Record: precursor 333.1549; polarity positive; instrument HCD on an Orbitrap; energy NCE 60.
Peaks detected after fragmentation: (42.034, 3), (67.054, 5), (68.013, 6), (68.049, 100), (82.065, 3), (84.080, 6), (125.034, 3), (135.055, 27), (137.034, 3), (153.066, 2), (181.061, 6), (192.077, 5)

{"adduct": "[M+H]+", "formula": "C16H20N4O4", "fragments": "135.055 C7H7N2O+; 84.080 C5H10N+; 68.049 C4H6N+", "smiles": "C1CN(C(=O)c2cc(=O)[nH]c(C3CC3)n2)CCC1N1CCOC1=O"}
